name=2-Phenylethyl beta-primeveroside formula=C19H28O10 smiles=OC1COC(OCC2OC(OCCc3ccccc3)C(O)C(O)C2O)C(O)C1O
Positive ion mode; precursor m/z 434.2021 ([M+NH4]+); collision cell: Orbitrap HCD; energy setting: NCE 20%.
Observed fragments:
Medium: 73.0283 [C3H5O2+], 97.0284 [C5H5O2+], 105.0699 [C8H9+], 115.0391 [C5H7O3+], 150.0762, 201.0914 [C13H13O2+], 223.0606, 231.1023 [C14H15O3+], 241.0708 [C11H13O6+], 259.0814 [C11H15O7+], 285.1339 [C14H21O6+]
Tall: 85.0284 [C4H5O2+], 127.0390 [C6H7O3+], 133.0496 [C5H9O4+], 145.0497 [C6H9O4+], 163.0603 [C6H11O5+]
